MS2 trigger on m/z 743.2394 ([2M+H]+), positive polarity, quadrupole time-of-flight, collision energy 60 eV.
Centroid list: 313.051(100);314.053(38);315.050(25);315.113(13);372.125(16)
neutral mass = 371.1149
formula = C18H18ClN5O2
rdbe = 12
